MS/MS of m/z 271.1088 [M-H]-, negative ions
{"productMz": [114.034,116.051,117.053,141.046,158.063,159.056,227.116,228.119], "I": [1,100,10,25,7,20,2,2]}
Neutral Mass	272.1161
Formula	C15H16N2O3
Fragments	159.056 C9H7N2O-, 141.046 C9H5N2-, 116.051 C8H6N-
Rdbe	9
Groups	carboxylic acid; amide; benzene ring; indole
Smiles	CC(NC(=O)c1cccc2cc[nH]c12)(C(=O)O)C1CC1
Instrument	Bruker timsTOF Pro 2
Collision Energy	40 eV
Ccs	163.6
